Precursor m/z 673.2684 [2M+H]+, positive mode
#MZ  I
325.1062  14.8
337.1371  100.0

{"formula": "C14H19F3N2O4", "precursor_ion": "C28H39F6N4O8+", "instrument": "Bruker timsTOF Pro 2", "collision_energy": "20 eV", "ccs": "237.7"}
